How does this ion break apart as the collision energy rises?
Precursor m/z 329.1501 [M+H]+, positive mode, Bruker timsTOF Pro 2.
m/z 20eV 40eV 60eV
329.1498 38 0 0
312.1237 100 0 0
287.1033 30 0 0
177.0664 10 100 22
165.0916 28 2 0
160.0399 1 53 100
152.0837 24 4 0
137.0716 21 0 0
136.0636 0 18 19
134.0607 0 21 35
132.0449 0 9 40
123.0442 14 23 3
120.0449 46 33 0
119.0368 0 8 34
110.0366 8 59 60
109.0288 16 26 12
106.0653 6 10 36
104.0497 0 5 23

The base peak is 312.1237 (C18H18NO4+) when the collision energy is low and 160.0399 (C9H6NO2+) when it is high.
- Which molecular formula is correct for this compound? C18H20N2O4
- Elucidated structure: C(C)COc1ccc(OCC(=O)Nc2ccc(C(N)=O)cc2)cc1
- Identify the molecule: 4-[2-(4-propoxyphenoxy)acetamido]benzamide
